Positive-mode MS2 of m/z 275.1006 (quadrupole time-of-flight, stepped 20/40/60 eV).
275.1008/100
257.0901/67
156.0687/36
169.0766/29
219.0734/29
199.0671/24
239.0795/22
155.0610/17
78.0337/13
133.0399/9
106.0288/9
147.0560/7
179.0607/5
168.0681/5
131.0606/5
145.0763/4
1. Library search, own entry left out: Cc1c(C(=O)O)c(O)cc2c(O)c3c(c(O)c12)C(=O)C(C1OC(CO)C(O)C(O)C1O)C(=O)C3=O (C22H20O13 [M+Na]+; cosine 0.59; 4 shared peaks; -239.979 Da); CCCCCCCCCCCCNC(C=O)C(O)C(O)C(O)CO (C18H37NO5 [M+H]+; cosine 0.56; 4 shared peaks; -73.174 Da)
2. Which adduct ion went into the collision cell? [M+H]+
3. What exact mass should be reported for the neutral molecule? 274.0929
4. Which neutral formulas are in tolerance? C7H19N2O7P (+1.2 ppm), C12H13F3N2O2 (+1.5 ppm), C9H14F4N2O3 (-2.7 ppm), C10H18F3O3P (-4.5 ppm), C14H14N2O4 (-7.4 ppm); 27 CHNOPSFCl formulas within 10 ppm
5. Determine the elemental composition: C12H13F3N2O2
6. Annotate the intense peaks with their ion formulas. 257.0901 C12H12F3N2O+; 239.0795 C12H10F3N2+; 219.0734 C9H10F3N2O+; 169.0766 C11H9N2+; 156.0687 C10H8N2+; 133.0399 C7H5N2O+; 106.0288 C6H4NO+; 78.0337 C5H4N+
7. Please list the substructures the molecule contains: carboxylic acid, pyridine, pyrrolidine, trifluoromethyl
8. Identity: 2-[3-(2,2,2-trifluoroethyl)pyrrolidin-1-yl]pyridine-3-carboxylic acid
9. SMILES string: O=C(O)c1cccnc1N1CCC(CC(F)(F)F)C1
